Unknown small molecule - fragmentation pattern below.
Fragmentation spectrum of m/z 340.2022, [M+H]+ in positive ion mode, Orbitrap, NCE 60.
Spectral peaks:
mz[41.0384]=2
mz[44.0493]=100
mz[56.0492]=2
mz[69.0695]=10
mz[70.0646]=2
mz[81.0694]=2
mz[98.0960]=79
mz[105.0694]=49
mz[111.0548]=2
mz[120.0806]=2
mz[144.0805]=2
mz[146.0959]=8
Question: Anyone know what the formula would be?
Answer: C20H25N3O2
Question: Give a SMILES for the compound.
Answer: Cc1ccc(CC(=O)N2CCCC(COc3ncc(C)cn3)C2)cc1
